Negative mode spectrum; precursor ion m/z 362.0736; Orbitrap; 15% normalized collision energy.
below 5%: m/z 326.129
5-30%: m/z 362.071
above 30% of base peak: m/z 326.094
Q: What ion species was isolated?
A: [M+Cl]-
Q: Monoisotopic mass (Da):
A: 327.1041
Q: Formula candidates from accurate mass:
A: C17H17N3O2S (+0.2 ppm), C17H14F5N (-1.4 ppm), C12H17F4N3OS (+4.1 ppm), C15H22NO3PS (-4.9 ppm); 29 CHNOPSFCl formulas within 5 ppm
Q: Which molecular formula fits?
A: C17H17N3O2S
Q: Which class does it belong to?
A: Indolecarboxylic acids and derivatives
Q: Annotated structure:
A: c1(C(=O)NCCCNC(=O)c2cccs2)cc2ccccc2[nH]1
